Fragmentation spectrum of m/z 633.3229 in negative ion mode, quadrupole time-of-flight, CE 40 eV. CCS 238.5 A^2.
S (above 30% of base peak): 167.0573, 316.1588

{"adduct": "[2M-H]-", "formula": "C13H21F2N5O2", "fragments": "316.1588 C13H20F2N5O2-; 167.0573 C6H7N4O2-", "smiles": "COCc1nnc(CNC(=O)N2CC(C)C(F)(F)C(C)C2)[nH]1"}
